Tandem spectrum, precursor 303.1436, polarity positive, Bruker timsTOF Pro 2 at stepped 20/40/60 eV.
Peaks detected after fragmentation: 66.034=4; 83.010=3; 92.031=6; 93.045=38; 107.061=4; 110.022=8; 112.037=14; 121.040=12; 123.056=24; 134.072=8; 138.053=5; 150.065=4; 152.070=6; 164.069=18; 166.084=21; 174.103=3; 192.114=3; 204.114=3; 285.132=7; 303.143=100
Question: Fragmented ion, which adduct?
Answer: [M+H]+
Question: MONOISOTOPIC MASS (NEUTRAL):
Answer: 302.1354
Question: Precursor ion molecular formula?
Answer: C13H18F3N4O+
Question: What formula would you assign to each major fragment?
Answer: 166.084 C7H11F3N+, 123.056 C6H7N2O+, 93.045 C5H5N2+
Question: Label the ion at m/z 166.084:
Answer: C7H11F3N+
Question: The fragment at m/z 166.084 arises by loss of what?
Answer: C6H7N3O
Question: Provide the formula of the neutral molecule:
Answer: C13H17F3N4O
Question: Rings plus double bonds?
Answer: 6
Question: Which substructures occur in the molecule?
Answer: amide; tertiary amine; pyrrolidine; trifluoromethyl
Question: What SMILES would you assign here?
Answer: Cc1cnc(C(=O)NCC2CCN(CC(F)(F)F)C2)cn1
